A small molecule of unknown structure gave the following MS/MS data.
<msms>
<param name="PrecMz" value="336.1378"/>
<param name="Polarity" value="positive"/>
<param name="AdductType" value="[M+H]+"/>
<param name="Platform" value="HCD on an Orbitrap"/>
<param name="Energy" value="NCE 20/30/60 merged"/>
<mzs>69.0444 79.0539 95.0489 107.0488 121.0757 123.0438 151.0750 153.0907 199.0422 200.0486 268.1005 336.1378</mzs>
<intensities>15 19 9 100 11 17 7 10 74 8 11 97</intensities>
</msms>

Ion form [M+H]+; neutral M computed as 336.1378 - 1.0073 = 335.1305.
Elemental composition C16H21N3O3S (+0.5 ppm, RDBE 8), picked from 31 formulas within 5 ppm.
Breaking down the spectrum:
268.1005 C13H18NO3S+, loss of C3H4N2
200.0486 C7H10N3O2S+, loss of C9H12O
199.0422 C9H11O3S+, loss of C7H11N3
121.0757 C7H9N2+, loss of C9H13NO3S
107.0488 C7H7O+, loss of C9H15N3O2S
79.0539 C6H7+, loss of C10H15N3O3S
69.0444 C3H5N2+, loss of C13H17NO3S
Possible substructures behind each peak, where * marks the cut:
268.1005 *C1CCCN1S(=O)(=O)c1ccc(OCC)cc1C
200.0486 *S(=O)(=O)N1CCCC1c1ncc[nH]1
199.0422 *S(=O)(=O)c1ccc(OCC)cc1C
121.0757 *CCCC(*)c1ncc[nH]1
Best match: CCOc1ccc(S(=O)(=O)N2CCCC2c2ncc[nH]2)c(C)c1 [C16H21N3O3S]
